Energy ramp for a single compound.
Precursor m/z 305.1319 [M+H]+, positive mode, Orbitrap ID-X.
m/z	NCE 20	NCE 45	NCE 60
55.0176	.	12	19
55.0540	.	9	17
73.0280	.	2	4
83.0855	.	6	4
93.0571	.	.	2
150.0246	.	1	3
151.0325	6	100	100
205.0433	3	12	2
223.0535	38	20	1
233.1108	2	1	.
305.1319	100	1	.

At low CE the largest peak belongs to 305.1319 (C16H21N2O2S+); by high CE, 151.0325 (C7H7N2S+) is largest.
{"fragments": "223.0535 C10H11N2O2S+, 205.0433 C10H9N2OS+, 151.0325 C7H7N2S+, 55.0540 C4H7+, 55.0176 C3H3O+", "formula": "C16H20N2O2S", "smiles": "C1CCCC(n2c(SCCC(=O)O)nc3ccccc32)C1"}
